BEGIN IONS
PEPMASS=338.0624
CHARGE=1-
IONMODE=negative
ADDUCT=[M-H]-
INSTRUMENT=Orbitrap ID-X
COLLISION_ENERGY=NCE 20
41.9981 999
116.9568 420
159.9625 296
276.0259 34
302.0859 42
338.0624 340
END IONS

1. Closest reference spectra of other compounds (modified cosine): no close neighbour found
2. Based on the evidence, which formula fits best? C16H18ClNO3S
3. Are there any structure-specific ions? 41.9981 = cyanate
4. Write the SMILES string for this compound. Cc1ccc(C(CNC(=O)c2ccc(Cl)s2)OCCO)cc1
